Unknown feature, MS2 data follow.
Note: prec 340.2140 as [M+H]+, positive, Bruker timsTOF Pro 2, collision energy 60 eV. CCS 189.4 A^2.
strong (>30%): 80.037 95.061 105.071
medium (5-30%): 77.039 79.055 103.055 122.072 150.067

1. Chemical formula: C19H25N5O
2. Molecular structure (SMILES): c1(N(C)C)cnc(C(=O)N2CCN(Cc3ccccc3C)CC2)cn1
